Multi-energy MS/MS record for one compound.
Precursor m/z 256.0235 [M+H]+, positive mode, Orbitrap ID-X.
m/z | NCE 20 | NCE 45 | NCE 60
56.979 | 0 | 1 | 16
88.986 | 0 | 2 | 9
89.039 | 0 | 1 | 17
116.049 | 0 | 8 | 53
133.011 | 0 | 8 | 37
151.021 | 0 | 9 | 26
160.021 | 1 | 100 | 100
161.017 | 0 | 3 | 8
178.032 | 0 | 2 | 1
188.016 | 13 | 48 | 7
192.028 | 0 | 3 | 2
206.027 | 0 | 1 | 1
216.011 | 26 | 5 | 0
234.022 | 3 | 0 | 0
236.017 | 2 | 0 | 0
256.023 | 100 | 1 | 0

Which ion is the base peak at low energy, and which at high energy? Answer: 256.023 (C11H8F2NO2S+) and 160.021 (C9H6NS+), respectively.
Q: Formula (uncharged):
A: C11H7F2NO2S
Q: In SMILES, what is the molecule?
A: O=C(O)c1sc(-c2ccccc2)nc1C(F)F
